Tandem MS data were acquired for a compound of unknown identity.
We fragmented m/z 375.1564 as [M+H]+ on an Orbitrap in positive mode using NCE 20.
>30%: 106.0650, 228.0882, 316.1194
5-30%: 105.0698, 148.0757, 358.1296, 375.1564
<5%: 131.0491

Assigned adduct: [M+H]+. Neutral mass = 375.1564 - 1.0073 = 374.1491 Da.
51 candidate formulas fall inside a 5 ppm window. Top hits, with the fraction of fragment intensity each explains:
C20H18N6O2 0.0 ppm, 100%
C11H20FN10O2P -0.3 ppm, 100%
C16H23FN2O7 +0.5 ppm, 100%
C12H20ClFN10O -0.8 ppm, 100%
C17H27FN2O2S2 -1.8 ppm, 100%
Coverage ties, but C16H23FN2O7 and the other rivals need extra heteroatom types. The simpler C20H18N6O2 is right (0.0 ppm; RDBE 15).
Explained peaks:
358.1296 C20H16N5O2+, loss of ammonia (H3N)
316.1194 C18H14N5O+, loss of C2H5NO
228.0882 C11H10N5O+, loss of C9H9NO
106.0650 C7H8N+, loss of C13H11N5O2
105.0698 C8H9+, loss of C12H10N6O2
Substructures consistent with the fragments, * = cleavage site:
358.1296 *C(=O)CC(Nc1nc2c(cnn2-c2ccccc2)c(=O)[nH]1)c1ccccc1
316.1194 *C(Nc1nc2c(cnn2-c2ccccc2)c(=O)[nH]1)c1ccccc1
228.0882 *Nc1nc2c(cnn2-c2ccccc2)c(=O)[nH]1
106.0650 *NC(*)c1ccccc1
Result: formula C20H18N6O2, SMILES NC(=O)CC(Nc1nc2c(cnn2-c2ccccc2)c(=O)[nH]1)c1ccccc1
